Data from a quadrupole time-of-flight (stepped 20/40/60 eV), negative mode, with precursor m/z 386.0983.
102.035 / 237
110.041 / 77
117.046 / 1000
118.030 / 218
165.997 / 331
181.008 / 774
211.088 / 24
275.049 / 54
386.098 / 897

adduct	[M-H]-
formula	C19H18FN3O3S
fragments	181.008 C7H5N2O2S-, 165.997 C7H4NO2S-, 118.030 C7H4NO-, 110.041 C6H5FN-, 102.035 C7H4N-
smiles	N#Cc1ccc(S(=O)(=O)N2CCC(C(=O)Nc3ccc(F)cc3)CC2)cc1
